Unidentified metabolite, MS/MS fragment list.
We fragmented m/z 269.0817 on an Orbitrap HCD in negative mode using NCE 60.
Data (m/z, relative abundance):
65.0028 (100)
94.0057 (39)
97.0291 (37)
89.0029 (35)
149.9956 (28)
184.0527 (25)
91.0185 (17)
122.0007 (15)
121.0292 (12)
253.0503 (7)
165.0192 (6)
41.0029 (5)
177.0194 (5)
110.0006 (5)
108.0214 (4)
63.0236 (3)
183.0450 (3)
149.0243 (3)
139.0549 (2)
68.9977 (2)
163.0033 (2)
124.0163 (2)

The [M-H]- assignment implies a neutral mass of 269.0817 + 1.0073 = 270.0890 Da.
17 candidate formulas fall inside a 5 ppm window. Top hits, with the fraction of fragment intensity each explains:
C16H14O4 -0.9 ppm, 100%
C11H15ClN4O2 +2.3 ppm, 82%
C10H15N4O3P +3.0 ppm, 87%
C9H14N6O2S -3.4 ppm, 85%
C9H11FN6O3 +4.9 ppm, 87%
Only C16H14O4 explains m/z 177.0194, assigning it to C9H5O4-; C10H15N4O3P does not.
The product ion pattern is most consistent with C16H14O4 (mass error -0.9 ppm, RDBE 10).
Product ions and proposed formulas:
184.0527 C12H8O2-, loss of C4H5O2
149.9956 C7H2O4-, loss of C9H11
97.0291 C5H5O2-, loss of C11H8O2
94.0057 C5H2O2-, loss of C11H11O2
89.0029 C6HO-, loss of C10H12O3
Origin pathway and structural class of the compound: Shikimates and Phenylpropanoids; Flavonoids; Flavanones
Name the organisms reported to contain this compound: Boesenbergia rotunda, Alpinia mutica, Mikania micrantha and others
Which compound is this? Alpinetin, C16H14O4, SMILES COc1cc(O)cc2c1C(=O)CC(c1ccccc1)O2.
